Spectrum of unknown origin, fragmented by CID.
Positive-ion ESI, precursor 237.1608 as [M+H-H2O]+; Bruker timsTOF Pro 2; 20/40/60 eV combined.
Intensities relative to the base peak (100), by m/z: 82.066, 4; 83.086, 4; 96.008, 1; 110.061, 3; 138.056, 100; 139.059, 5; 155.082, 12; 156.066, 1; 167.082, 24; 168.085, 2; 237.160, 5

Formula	C13H22N2O3
Groups	amide; alcohol
Smiles	CC(C)c1ocnc1C(=O)NCC(C)(O)C(C)C
Name	N-(2-hydroxy-2,3-dimethylbutyl)-5-(propan-2-yl)-1,3-oxazole-4-carboxamide
